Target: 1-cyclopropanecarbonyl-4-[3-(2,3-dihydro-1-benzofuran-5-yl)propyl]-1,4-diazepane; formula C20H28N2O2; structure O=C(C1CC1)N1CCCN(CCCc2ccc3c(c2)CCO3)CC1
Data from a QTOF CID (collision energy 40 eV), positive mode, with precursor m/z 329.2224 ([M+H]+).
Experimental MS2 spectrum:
69.0339 0.080 (C4H5O+)
72.0809 0.054 (C4H10N+)
84.0808 0.038 (C5H10N+)
87.0918 0.042
98.0602 0.114 (C5H8NO+)
112.0758 0.065 (C6H10NO+)
126.0923 0.913 (C7H12NO+)
133.0652 1.000 (C9H9O+)
147.0821 0.051 (C10H11O+)
152.1077 0.218 (C9H14NO+)
154.1237 0.040 (C9H16NO+)
159.0811 0.129 (C11H11O+)
161.0970 0.101 (C11H13O+)
190.1240 0.064 (C12H16NO+)
204.1383 0.093 (C13H18NO+)
218.1548 0.107 (C14H20NO+)
259.1796 0.038 (C16H23N2O+)
261.1972 0.839 (C16H25N2O+)
286.1814 0.605 (C18H24NO2+)
329.2213 0.076 (C20H29N2O2+)
